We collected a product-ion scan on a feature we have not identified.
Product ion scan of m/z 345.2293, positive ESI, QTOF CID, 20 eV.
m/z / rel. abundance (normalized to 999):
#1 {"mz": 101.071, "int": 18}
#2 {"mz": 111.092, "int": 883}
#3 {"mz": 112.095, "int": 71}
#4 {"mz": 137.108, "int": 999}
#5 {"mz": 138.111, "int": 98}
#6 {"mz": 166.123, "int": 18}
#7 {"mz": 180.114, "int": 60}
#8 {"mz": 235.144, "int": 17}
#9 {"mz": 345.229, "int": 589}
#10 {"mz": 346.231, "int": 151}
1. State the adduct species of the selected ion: [M+H]+
2. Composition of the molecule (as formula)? C19H28N4O2
3. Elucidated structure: Cc1cccc(OCC(C)NC(=O)NC(C)c2c(C)nn(C)c2C)c1
